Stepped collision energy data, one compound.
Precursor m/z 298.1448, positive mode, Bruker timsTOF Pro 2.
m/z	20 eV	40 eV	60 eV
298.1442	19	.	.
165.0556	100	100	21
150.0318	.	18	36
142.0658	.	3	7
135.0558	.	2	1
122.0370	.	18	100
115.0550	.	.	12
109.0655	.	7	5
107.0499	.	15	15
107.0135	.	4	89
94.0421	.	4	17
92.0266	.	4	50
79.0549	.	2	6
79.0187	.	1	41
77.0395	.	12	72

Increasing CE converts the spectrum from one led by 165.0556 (C9H9O3+) to one led by 122.0370 (C7H6O2+).
Give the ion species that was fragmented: [M+H]+. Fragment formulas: 165.0556 C9H9O3+; 122.0370 C7H6O2+; 115.0550 C9H7+; 107.0499 C7H7O+; 94.0421 C6H6O+; 92.0266 C6H4O+; 77.0395 C6H5+. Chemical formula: C18H19NO3. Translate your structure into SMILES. COc1ccc(OC)c(C(=O)N2CCc3ccccc3C2)c1.
